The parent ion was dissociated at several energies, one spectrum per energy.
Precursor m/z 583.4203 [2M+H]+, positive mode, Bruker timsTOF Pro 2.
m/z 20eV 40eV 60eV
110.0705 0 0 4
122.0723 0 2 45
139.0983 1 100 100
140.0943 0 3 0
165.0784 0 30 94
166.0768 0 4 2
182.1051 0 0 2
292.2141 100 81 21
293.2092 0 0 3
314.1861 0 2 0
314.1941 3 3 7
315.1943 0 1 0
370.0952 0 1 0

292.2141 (C15H26N5O+) dominates at low energy and 139.0983 (C6H11N4+) at high energy.
Q: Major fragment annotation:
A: 292.2141 C15H26N5O+, 165.0784 C7H9N4O+, 139.0983 C6H11N4+, 122.0723 C6H8N3+
Q: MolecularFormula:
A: C15H25N5O
Q: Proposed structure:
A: CC(C)CC1(CNC(=O)NCc2nnc3n2CCC3)CC1
